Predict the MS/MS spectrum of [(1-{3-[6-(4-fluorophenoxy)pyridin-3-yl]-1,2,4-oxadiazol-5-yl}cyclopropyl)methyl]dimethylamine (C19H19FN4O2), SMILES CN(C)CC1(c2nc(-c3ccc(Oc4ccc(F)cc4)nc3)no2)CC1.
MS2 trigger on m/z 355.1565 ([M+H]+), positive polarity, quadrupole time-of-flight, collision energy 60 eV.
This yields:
major (>30%): 133.045 186.059 160.056 [C10H7FN+] 215.063 170.072. moderate (5-30%): 213.047 231.057 214.053 95.030 [C6H4F+] 173.051 158.041 [C10H5FN+] 122.041 146.040 143.062 148.057 159.048 [C10H6FN+].
Collision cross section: 194.1
